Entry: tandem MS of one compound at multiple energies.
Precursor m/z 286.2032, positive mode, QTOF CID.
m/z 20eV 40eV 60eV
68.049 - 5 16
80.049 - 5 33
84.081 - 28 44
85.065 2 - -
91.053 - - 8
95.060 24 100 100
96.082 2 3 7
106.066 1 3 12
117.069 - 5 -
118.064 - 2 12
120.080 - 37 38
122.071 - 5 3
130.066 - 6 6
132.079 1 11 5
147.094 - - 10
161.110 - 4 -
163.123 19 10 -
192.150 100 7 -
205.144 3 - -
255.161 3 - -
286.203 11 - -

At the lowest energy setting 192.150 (C11H18N3+) is the base peak; at the highest, 95.060 (C5H7N2+) is.
- Identify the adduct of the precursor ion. [M+H]+
- Candidate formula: C16H23N5
- Best-matching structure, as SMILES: c1ccc(C2C(CNCc3c[nH]nc3C)CCN2C)cn1
